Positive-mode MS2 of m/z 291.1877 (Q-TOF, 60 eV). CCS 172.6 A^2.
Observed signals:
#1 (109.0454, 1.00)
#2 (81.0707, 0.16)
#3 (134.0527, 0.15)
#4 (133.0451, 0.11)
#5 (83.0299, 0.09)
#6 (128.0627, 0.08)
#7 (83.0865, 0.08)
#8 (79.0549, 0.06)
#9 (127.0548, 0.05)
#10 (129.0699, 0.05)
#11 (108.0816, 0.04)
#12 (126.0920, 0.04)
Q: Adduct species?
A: [M+H]+
Q: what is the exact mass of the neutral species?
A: 290.1794
Q: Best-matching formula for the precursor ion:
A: C17H24FN2O+
Q: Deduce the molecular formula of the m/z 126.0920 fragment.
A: C7H12NO+
Q: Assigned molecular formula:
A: C17H23FN2O
Q: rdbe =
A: 7
Q: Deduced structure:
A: NC(=O)C1CCCC(NC2CC(c3ccc(F)cc3)C2)C1
